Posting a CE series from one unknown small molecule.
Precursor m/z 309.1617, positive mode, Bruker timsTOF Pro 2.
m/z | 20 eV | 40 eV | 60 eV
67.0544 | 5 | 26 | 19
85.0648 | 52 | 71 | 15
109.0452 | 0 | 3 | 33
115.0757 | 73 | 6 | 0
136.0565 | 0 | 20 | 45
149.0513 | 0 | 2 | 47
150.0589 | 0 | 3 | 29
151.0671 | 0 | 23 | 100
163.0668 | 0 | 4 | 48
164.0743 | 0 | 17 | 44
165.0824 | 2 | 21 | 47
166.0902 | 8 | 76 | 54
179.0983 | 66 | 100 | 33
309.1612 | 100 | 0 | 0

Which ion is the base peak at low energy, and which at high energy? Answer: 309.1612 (C16H22FN2O3+) and 151.0671 (C8H8FN2+), respectively.
Adduct: [M+H]+
Formula: C16H21FN2O3
Smiles: CN1CCN(C(=O)COCC2CCCO2)c2ccc(F)cc21
Name: 1-(6-fluoro-4-methyl-1,2,3,4-tetrahydroquinoxalin-1-yl)-2-[(oxolan-2-yl)methoxy]ethan-1-one
